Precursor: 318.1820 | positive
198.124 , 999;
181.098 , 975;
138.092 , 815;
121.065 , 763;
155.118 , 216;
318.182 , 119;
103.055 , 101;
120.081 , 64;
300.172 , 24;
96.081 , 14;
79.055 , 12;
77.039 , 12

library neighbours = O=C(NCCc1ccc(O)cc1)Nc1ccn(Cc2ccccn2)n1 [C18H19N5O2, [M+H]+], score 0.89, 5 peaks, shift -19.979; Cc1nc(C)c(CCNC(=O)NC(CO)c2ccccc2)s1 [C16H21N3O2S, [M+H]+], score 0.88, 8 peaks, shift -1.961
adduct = [M+H]+
candidate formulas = C12H26F3N3OS (-0.5 ppm), C17H23N3O3 (+2.5 ppm), C15H28NO4P (-2.7 ppm), C16H28ClNO3 (-3.3 ppm), C14H27N3O3S (-8.2 ppm); 22 CHNOPSFCl formulas within 10 ppm
formula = C17H23N3O3
precursor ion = C17H24N3O3+
fragments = 198.124 C9H16N3O2+; 181.098 C9H13N2O2+; 138.092 C8H12NO+
groups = alcohol; urea; benzene ring
smiles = Cc1noc(C)c1C(C)CNC(=O)NC(CO)c1ccccc1
instrument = Bruker timsTOF Pro 2
collision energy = 20 eV
ccs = 168.5
